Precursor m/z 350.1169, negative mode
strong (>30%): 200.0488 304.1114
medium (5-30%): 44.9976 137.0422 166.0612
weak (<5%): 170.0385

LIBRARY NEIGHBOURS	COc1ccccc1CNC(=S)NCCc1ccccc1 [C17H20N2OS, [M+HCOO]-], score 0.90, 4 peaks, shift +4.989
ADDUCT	[M+HCOO]-
FORMULA	C15H19N3O2S
PRECURSOR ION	C16H20N3O4S-
FRAGMENTS	304.1114 C15H18N3O2S-; 200.0488 C7H10N3O2S-; 166.0612 C7H8N3O2-; 137.0422 C8H9S-
RDBE	8
GROUPS	amide; alcohol; thioether; benzene ring; imidazole
SMILES	CNC(=O)Cn1c(CO)cnc1SCc1ccccc1C
INSTRUMENT	Orbitrap ID-X
COLLISION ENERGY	15% (normalized)
